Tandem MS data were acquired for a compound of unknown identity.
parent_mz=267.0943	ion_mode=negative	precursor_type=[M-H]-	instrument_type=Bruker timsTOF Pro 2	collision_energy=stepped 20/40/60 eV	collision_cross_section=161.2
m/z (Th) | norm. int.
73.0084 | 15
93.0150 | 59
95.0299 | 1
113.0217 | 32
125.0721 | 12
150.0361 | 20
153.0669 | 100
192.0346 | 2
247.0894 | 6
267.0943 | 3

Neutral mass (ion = [M-H]-): 267.0943 + 1.0073 = 268.1016 Da.
With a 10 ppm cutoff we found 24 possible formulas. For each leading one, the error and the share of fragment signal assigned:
C8H15ClF2N6 +0.4 ppm, 70%
C13H14F2N2O2 -2.8 ppm, 100%
C6H11F3N8O +2.9 ppm, 94%
C6H14F2N8S -5.4 ppm, 94%
Best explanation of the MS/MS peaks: C13H14F2N2O2 (-2.8 ppm, RDBE 7).
Taking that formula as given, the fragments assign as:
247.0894 C13H12FN2O2-, loss of hydrogen fluoride (FH)
153.0669 C7H9N2O2-, loss of C6H4F2
150.0361 C8H5FNO-, loss of C5H8FNO
125.0721 C6H9N2O-, loss of C7H4F2O
113.0217 C6H3F2-, loss of C7H10N2O2
93.0150 C6H2F-, loss of C7H11FN2O2
73.0084 C6H-, loss of C7H12F2N2O2
The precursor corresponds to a C13H14F2N2O2 species with structure O=C(CNC(=O)c1ccc(F)cc1F)NCC1CC1.
